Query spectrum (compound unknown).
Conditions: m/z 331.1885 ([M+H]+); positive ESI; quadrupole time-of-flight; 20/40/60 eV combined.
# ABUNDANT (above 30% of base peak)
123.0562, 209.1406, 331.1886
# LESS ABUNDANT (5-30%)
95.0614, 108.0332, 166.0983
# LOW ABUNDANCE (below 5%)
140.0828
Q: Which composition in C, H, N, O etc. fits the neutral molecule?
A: C16H22N6O2
Q: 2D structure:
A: CCc1[nH]ncc1C(=O)N1CCN(c2nc(C)cc(OC)n2)CC1
